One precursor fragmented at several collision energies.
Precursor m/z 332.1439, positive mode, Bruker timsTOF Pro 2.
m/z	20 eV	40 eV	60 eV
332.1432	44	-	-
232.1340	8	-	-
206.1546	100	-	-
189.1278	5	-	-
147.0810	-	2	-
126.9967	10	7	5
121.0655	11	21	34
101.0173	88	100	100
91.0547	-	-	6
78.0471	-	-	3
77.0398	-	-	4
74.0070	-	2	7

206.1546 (C13H20NO+) dominates at low energy and 101.0173 (C3H5N2S+) at high energy.
Which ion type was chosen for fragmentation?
[M+H]+
Formula:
C17H21N3O2S
Connectivity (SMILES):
COc1ccc(C2CCCCCN2C(=O)Nc2nccs2)cc1
Putative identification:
2-(4-methoxyphenyl)-N-(1,3-thiazol-2-yl)azepane-1-carboxamide
